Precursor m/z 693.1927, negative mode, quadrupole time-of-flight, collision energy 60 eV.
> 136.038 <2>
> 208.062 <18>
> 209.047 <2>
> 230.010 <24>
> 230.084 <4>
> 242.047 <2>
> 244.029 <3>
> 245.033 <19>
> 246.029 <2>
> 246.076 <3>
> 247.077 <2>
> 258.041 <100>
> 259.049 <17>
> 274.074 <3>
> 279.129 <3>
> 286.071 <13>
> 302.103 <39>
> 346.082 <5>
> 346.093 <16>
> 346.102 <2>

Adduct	[2M-H]-
Formula	C17H17NO7
Smiles	Cc1oc(CNC(=O)c2cc(OC)c3c(c2)OCCO3)cc1C(=O)O
